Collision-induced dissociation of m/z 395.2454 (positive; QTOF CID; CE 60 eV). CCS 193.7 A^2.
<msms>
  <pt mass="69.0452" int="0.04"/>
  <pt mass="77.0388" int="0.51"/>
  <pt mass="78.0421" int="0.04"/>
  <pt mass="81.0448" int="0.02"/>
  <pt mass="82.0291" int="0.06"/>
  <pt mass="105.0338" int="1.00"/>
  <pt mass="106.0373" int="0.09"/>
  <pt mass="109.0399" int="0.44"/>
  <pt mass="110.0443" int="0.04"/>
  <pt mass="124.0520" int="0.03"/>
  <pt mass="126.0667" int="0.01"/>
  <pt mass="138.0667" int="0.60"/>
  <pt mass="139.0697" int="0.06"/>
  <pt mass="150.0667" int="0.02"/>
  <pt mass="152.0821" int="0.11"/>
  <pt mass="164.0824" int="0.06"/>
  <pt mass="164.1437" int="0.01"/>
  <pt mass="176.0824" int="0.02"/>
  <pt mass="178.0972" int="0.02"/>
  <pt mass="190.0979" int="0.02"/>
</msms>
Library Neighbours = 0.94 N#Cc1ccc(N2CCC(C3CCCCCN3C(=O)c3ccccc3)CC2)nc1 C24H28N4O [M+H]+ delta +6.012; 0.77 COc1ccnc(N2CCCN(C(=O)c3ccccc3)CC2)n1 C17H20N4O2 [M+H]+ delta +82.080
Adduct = [M+H]+
Formula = C23H30N4O2
Fragments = 152.0821 C7H10N3O+, 138.0667 C6H8N3O+, 109.0399 C5H5N2O+, 105.0338 C7H5O+, 77.0388 C6H5+
Smiles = COc1ccnc(N2CCC(C3CCCCCN3C(=O)c3ccccc3)CC2)n1
